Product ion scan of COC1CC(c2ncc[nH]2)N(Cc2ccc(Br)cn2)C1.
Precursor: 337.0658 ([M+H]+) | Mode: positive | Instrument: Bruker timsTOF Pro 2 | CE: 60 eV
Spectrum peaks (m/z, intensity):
M/Z | intensity % | ion
80.0505 | 4 | C5H6N+
90.0347 | 17 | C6H4N+
91.0422 | 17 | C6H5N+
142.9498 | 18 | 
157.9611 | 5 | C5H5BrN+
169.9607 | 100 | C6H5BrN+
187.9719 | 2 | 
207.9773 | 2 | C9H7BrN+
237.0024 | 9 | C10H10BrN2+
Ion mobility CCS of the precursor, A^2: 168.1
